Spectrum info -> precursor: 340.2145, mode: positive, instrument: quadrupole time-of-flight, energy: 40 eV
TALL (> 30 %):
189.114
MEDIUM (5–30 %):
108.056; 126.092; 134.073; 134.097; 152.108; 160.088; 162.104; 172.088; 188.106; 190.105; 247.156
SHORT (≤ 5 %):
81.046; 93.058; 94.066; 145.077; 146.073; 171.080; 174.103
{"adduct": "[M+H]+", "formula": "C19H25N5O", "groups": "amide; aniline nitrogen; benzene ring; piperidine", "smiles": "C(C)(CNc1ccccc1)NC(=O)C1CCN(c2cnccn2)CC1"}
